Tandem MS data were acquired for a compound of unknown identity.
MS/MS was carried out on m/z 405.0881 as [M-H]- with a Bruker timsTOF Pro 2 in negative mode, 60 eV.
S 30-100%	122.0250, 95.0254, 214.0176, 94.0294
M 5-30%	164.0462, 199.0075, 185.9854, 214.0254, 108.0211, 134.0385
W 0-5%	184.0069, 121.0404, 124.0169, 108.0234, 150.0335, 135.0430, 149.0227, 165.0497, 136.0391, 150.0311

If [M-H]- is correct, the neutral compound is 405.0881 + 1.0073 = 406.0954 Da.
Of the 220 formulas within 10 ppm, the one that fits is C17H18N4O6S (+1.7 ppm, RDBE 11).
Observed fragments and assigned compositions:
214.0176 C8H8NO4S-, loss of C9H9N3O2
199.0075 C8H7O4S-, loss of C9H10N4O2
185.9854 C6H4NO4S-, loss of C11H13N3O2
184.0069 C7H6NO3S-, loss of C10H11N3O3
164.0462 C7H6N3O2-, loss of C10H11NO4S
108.0211 C4H2N3O-, loss of C13H15NO5S
95.0254 C4H3N2O-, loss of C13H14N2O5S
94.0294 C5H4NO-, loss of C12H13N3O5S
Possible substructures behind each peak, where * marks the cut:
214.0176 *N(*)S(=O)(=O)c1ccc2c(c1)OCCO2
199.0075 *S(=O)(=O)c1ccc2c(c1)OCCO2
95.0254 *c1ccc(=O)[nH]n1
Output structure c1cc(S(=O)(=O)N2CCN(C(=O)c3ccc(=O)[nH]n3)CC2)cc2c1OCCO2, formula C17H18N4O6S.
